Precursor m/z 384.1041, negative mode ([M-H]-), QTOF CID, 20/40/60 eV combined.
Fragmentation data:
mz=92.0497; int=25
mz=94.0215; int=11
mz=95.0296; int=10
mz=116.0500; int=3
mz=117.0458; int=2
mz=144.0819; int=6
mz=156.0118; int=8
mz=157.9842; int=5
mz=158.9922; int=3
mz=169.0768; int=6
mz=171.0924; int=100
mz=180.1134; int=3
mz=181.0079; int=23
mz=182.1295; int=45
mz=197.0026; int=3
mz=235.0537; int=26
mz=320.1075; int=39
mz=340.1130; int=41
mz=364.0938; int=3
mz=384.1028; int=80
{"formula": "C16H20FN3O5S", "smiles": "CC(C)N1C(=O)NC2CN(S(=O)(=O)c3ccc(C(=O)O)cc3F)CCC21"}
